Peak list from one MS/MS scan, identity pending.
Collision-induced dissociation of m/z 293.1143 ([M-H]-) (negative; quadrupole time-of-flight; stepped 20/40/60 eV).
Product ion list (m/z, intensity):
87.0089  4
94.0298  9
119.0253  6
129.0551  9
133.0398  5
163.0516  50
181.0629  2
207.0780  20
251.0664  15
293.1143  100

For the [M-H]- case the neutral comes to 293.1143 + 1.0073 = 294.1216 Da.
Taking C14H18N2O5 from the 32 candidates at 10 ppm (0.0 ppm error, RDBE 7).
So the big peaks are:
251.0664 C11H11N2O5-, loss of propene (C3H6)
207.0780 C10H11N2O3-, loss of C4H6O2
163.0516 C8H7N2O2-, loss of C6H10O3
133.0398 C7H5N2O-, loss of C7H12O4
119.0253 C6H3N2O-, loss of C8H14O4
94.0298 C5H4NO-, loss of C9H13NO4
87.0089 C3H3O3-, loss of C11H14N2O2
The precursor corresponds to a C14H18N2O5 species with structure CC(C)Oc1cccnc1C(=O)N1CCOC(C(=O)O)C1.
